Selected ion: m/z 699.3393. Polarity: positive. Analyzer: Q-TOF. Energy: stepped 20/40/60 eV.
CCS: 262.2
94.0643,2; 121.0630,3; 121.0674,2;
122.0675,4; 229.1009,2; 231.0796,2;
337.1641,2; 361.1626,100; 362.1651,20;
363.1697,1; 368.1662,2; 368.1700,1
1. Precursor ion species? [2M+Na]+
2. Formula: C19H22N4O2
3. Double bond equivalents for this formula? 11
4. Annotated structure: Cn1cccc1CNC(=O)c1ccc2c(c1)[nH]c(=O)n2C1CCCC1
